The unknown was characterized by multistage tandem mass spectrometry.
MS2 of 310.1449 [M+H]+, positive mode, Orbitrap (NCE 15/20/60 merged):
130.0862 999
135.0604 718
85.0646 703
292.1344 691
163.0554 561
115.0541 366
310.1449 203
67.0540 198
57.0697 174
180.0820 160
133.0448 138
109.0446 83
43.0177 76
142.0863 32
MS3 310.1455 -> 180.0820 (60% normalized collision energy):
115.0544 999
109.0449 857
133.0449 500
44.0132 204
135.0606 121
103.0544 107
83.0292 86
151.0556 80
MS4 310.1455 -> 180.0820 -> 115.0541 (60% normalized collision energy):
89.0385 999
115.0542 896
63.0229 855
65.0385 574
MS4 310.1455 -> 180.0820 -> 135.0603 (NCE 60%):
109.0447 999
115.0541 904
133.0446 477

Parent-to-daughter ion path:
C16H21FNO4+ -(C6H10O3)-> C10H11FNO+ -(CH4FNO)-> C9H7+
C16H21FNO4+ -(C6H10O3)-> C10H11FNO+ -(CH3NO)-> C9H8F+
Q: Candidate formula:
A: C16H20FNO4
Q: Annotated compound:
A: 2-[(3-fluorophenyl)methyl]-3-[(oxan-2-yl)formamido]propanoic acid
Q: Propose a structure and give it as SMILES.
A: O=C(O)C(CNC(=O)C1CCCCO1)Cc1cccc(F)c1
